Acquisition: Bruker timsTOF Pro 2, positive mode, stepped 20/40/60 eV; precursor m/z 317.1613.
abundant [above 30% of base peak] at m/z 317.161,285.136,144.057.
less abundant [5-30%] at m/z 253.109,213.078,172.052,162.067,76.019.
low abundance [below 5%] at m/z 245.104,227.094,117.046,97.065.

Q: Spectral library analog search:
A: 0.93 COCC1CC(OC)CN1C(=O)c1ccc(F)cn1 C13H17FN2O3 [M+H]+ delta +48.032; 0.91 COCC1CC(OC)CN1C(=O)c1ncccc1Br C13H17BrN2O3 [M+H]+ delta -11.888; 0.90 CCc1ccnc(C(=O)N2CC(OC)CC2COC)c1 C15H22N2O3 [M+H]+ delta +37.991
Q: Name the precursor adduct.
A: [M+H]+
Q: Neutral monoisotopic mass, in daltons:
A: 316.1535
Q: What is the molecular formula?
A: C16H20N4O3
Q: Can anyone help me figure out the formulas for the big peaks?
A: 285.136 C15H17N4O2+, 144.057 C8H6N3+, 76.019 C5H2N+
Q: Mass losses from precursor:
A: CH4O (methanol) to 285.136
Q: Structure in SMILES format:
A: COCC1CC(OC)CN1C(=O)c1cc(-n2cccn2)ccn1
